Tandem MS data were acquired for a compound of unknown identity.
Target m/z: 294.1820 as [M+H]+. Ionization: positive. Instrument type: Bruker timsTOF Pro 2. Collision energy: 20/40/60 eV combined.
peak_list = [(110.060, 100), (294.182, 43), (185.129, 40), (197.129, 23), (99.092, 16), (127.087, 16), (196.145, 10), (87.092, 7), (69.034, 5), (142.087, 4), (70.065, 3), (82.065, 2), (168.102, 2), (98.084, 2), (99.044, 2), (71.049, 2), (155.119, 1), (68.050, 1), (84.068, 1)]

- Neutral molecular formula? C15H23N3O3
- SMILES: Cc1nc(CN2CCN(C(=O)C3CCOC3)CC2)oc1C
- Known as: 1-[(4,5-dimethyl-1,3-oxazol-2-yl)methyl]-4-(oxolane-3-carbonyl)piperazine
